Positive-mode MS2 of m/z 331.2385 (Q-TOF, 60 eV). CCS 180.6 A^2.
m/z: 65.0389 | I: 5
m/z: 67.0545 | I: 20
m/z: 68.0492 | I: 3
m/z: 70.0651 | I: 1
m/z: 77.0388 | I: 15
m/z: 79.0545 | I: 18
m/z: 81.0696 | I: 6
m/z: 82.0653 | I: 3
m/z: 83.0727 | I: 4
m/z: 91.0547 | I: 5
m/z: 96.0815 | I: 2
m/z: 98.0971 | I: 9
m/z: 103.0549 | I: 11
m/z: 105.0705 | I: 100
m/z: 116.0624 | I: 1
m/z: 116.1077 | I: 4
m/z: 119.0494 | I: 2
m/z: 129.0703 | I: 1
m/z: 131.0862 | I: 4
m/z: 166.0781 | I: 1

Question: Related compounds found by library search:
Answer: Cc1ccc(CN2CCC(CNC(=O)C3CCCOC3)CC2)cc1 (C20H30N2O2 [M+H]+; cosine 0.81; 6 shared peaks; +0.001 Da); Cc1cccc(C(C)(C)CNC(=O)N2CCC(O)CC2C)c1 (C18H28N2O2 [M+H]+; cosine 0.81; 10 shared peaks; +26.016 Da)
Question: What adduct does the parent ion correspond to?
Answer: [M+H]+
Question: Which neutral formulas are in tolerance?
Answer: C20H30N2O2 (+1.5 ppm), C15H31ClN6 (+4.1 ppm), C15H30F4N2O (+5.4 ppm), C13H27FN8O (+6.2 ppm), C17H34N2O2S (-8.7 ppm); 13 CHNOPSFCl formulas within 10 ppm
Question: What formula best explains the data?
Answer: C20H30N2O2
Question: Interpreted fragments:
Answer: 105.0705 C8H9+, 103.0549 C8H7+, 79.0545 C6H7+, 77.0388 C6H5+, 67.0545 C5H7+
Question: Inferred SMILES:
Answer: Cc1cccc(C2(CNC(=O)N(C)CC3CC(O)C3)CCCC2)c1
